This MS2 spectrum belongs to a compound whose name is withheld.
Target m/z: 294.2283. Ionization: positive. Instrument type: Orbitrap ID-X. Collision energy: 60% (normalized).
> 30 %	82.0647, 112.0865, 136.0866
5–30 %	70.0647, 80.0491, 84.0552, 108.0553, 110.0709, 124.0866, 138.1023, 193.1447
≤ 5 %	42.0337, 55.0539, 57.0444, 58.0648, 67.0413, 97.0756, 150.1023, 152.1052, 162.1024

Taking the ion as [M+H]+, the neutral mass is 294.2283 - 1.0073 = 293.2210 Da.
Formula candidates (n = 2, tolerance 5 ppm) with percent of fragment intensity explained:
C15H27N5O -1.8 ppm, 100%
C14H31NO5 +2.7 ppm, 1%
Assigning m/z 112.0865 as C5H10N3+ works for C15H27N5O; the same peak has no subformula in C14H31NO5.
C15H27N5O (-1.8 ppm, RDBE 5) gives the best fit to the product ions.
Peak-by-peak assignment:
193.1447 C10H17N4+, loss of C5H11NO
138.1023 C7H12N3+, loss of C8H16N2O
136.0866 C7H10N3+, loss of C8H18N2O
112.0865 C5H10N3+, loss of C10H18N2O
82.0647 C5H8N+, loss of C10H20N4O
80.0491 C5H6N+, loss of C10H22N4O
70.0647 C4H8N+, loss of C11H20N4O
Fragment-to-structure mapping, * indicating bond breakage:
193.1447 *CN1CCN(c2nccn2CC)CC1
112.0865 *N(*)c1nccn1CC
70.0647 *N(CC)CC
In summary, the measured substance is CCN(CC)C(=O)CN1CCN(c2nccn2CC)CC1, of composition C15H27N5O.
